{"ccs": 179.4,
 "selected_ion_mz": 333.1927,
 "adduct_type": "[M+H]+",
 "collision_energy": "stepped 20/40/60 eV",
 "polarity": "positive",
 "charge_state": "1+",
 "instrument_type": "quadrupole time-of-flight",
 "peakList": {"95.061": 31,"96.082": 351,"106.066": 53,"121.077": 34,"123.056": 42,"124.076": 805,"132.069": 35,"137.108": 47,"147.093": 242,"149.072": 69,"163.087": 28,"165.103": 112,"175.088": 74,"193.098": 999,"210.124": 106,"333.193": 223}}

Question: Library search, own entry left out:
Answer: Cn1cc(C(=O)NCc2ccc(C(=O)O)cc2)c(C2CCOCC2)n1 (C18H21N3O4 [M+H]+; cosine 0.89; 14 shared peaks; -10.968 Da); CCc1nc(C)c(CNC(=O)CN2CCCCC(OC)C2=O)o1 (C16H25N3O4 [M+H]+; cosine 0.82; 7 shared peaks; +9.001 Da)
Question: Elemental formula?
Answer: C17H24N4O3
Question: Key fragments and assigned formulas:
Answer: 210.124 C10H16N3O2+; 193.098 C10H13N2O2+; 175.088 C10H11N2O+; 165.103 C9H13N2O+; 149.072 C8H9N2O+; 147.093 C9H11N2+; 124.076 C7H10NO+; 96.082 C6H10N+
Question: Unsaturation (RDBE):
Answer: 8
Question: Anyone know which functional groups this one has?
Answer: amide, lactam, pyrazole
Question: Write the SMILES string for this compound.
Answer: Cn1cc(C(=O)NC2CC(=O)N(C3CC3)C2)c(C2CCOCC2)n1
